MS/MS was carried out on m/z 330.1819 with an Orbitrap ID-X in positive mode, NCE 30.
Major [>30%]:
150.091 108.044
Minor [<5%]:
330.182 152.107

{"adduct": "[M+H]+", "formula": "C18H23N3O3", "fragments": "150.091 C9H12NO+, 108.044 C6H6NO+", "groups": "amide, tertiary amine, pyridine, pyrrolidine, furan", "smiles": "n1cc(CN2CCC(NC(=O)c3ccoc3)C2)ccc1OCCC", "name": "N-{1-[(6-PROPOXYPYRIDIN-3-YL)METHYL]PYRROLIDIN-3-YL}FURAN-3-CARBOXAMIDE"}
